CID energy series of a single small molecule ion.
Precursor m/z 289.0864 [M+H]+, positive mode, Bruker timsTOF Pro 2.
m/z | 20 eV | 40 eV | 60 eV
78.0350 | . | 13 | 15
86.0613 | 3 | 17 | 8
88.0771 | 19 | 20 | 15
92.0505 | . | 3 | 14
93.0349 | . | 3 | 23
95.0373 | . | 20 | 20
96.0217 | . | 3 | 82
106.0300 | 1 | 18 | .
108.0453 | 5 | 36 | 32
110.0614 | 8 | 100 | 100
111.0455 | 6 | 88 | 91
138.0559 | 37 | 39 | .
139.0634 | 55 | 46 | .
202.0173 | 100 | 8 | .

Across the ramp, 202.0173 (C7H8NO4S+) is the base peak at the low end and 110.0614 (C6H8NO+) at the high end.
{"formula": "C11H16N2O5S", "smiles": "COc1cc(O)cc(NS(=O)(=O)N2CCOCC2)c1", "name": "N-(3-hydroxy-5-methoxyphenyl)morpholine-4-sulfonamide"}
